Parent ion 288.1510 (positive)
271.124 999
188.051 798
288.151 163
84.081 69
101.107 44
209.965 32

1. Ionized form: [M+H]+
2. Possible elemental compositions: C16H18FN3O (+1.2 ppm), C18H22ClN (-1.2 ppm), C13H19F2N3O2 (-2.8 ppm), C8H22FN5O3S (+3.4 ppm), C14H23FNO2P (-4.6 ppm); 6 CHNOPSFCl formulas within 5 ppm
3. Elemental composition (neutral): C16H18FN3O
4. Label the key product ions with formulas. 271.124 C16H16FN2O+; 188.051 C11H7FNO+; 101.107 C5H13N2+; 84.081 C5H10N+
5. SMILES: NC(CNC(=O)c1c[nH]cc1-c1ccc(F)cc1)C1CC1
6. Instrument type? Orbitrap ID-X
7. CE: NCE 15
